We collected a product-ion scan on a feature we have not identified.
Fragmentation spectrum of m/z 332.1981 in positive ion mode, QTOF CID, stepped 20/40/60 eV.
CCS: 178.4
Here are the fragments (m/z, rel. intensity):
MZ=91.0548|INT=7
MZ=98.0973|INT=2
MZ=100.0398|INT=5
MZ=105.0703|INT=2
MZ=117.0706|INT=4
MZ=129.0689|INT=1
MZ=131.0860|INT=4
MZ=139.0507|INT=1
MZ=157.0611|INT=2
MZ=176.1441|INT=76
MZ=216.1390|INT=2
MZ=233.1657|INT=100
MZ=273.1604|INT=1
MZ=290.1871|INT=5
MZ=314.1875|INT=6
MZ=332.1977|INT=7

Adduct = [M+H]+
Formula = C18H25N3O3
Smiles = C1(c2ccccc2)CCCN(C(=O)CNC(=O)CNC(C)=O)CC1
